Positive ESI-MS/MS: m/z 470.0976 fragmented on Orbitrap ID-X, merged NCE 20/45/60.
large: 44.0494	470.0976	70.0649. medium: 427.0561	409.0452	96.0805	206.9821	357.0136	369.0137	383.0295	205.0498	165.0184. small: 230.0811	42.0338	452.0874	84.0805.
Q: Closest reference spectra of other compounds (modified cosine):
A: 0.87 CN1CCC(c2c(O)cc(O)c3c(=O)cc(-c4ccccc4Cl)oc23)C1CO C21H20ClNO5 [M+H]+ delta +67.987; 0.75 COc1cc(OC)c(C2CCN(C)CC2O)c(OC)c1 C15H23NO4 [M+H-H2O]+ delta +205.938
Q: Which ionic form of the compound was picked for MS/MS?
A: [M+H]+
Q: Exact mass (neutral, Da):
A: 469.0904
Q: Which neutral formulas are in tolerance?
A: C22H19ClF3NO5 (-0.1 ppm), C21H11F4N7O2 (-1.5 ppm), C31H13F2NO2 (-2.4 ppm); 185 CHNOPSFCl formulas within 5 ppm
Q: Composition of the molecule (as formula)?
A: C22H19ClF3NO5
Q: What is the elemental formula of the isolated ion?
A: C22H20ClF3NO5+
Q: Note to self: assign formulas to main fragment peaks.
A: 427.0561 C20H15ClF3O5+; 70.0649 C4H8N+; 44.0494 C2H6N+
Q: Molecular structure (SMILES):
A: CN1CCC(c2c(O)cc(O)c3c(=O)cc(-c4ccc(C(F)(F)F)cc4Cl)oc23)C1CO
Q: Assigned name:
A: Voruciclib
